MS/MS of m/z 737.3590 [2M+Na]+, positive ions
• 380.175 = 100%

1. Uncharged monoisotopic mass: 357.1841
2. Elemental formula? C23H23N3O
3. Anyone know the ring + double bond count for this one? 14
4. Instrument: Bruker timsTOF Pro 2
5. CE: stepped 20/40/60 eV
6. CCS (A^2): 267.0
